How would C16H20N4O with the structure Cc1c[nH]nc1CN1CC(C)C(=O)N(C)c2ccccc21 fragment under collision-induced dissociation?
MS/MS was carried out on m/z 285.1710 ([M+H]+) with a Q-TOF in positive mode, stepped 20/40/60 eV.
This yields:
{68.0506, 2} <C4H6N+>
{92.0501, 4} <C6H6N+>
{95.0609, 84} <C5H7N2+>
{119.0608, 24} <C7H7N2+>
{120.0682, 14} <C7H8N2+>
{133.0766, 45} <C8H9N2+>
{135.0921, 51} <C8H11N2+>
{147.0924, 4} <C9H11N2+>
{173.1083, 5} <C11H13N2+>
{191.1186, 100} <C11H15N2O+>
{229.1455, 10} <C13H17N4+>
{267.1610, 10} <C16H19N4+>
{285.1715, 14} <C16H21N4O+>
